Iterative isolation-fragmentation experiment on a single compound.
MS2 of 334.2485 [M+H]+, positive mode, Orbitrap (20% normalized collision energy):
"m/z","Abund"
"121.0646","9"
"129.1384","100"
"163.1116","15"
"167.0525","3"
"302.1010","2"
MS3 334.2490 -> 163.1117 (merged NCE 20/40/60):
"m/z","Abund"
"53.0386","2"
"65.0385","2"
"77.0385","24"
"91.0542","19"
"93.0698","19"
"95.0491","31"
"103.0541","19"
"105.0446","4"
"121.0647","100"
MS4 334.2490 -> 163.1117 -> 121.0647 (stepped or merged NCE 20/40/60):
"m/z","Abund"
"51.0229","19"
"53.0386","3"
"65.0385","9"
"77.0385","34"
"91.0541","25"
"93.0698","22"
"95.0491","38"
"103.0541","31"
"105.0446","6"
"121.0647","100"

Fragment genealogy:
C19H32N3O2+ -(C8H17N3O)-> C11H15O+ -(C3H6)-> C8H9O+
{"formula": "C19H31N3O2", "smiles": "CC(C)Oc1ccc(C(C)NC(=O)N2CCN(C(C)C)CC2)cc1"}
